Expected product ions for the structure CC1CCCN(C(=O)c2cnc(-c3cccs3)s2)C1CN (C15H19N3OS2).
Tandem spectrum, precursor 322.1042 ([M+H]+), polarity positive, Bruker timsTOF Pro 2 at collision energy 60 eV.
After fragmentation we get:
big peaks [>30%]:
165.9785 [C7H4NS2+]
mid-size peaks [5-30%]:
122.0064 / 138.9677 / 193.9735 [C8H4NOS2+]
small peaks [<5%]:
67.0543 [C5H7+] / 95.0860 [C7H11+] / 108.9986 / 126.0377
CCS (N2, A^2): 180.0
